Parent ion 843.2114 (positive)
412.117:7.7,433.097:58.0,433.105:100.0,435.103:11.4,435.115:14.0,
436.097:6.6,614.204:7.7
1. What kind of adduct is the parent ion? [2M+Na]+
2. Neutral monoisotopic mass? 410.1123
3. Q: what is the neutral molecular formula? C16H21F3N2O5S
4. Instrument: Bruker timsTOF Pro 2
5. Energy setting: 20 eV
6. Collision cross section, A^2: 284.9
